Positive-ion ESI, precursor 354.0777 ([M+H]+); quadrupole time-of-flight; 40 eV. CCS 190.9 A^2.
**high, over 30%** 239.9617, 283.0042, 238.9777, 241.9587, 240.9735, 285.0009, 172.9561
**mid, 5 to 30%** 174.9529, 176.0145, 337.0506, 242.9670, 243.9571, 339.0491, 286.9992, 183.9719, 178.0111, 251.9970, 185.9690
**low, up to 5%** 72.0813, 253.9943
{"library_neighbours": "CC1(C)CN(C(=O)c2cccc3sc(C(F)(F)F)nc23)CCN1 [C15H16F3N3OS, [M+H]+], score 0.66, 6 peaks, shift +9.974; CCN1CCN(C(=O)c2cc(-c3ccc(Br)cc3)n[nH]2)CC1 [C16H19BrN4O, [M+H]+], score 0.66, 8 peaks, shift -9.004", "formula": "C16H17Cl2N3O2", "fragments": "283.0042 C12H9Cl2N2O2+; 239.9617 C10H4Cl2NO2+; 238.9777 C10H5Cl2N2O+", "smiles": "CC1(C)CN(C(=O)c2cc(-c3ccc(Cl)cc3Cl)on2)CCN1", "name": "1-[5-(2,4-dichlorophenyl)-1,2-oxazole-3-carbonyl]-3,3-dimethylpiperazine"}
